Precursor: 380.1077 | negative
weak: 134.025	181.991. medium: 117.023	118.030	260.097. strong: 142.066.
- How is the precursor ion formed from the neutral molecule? [M-H]-
- Which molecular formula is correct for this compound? C20H19N3O3S
- Can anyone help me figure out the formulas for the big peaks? 260.097 C17H12N2O-; 142.066 C10H8N-; 118.030 C7H4NO-
- Structure, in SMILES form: Cc1cc(C(=O)Nc2ccc(S(=O)(=O)NC3CC3)cc2)c2ccccc2n1
- Instrument: Bruker timsTOF Pro 2
- CE: 60 eV
- CCS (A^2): 197.8
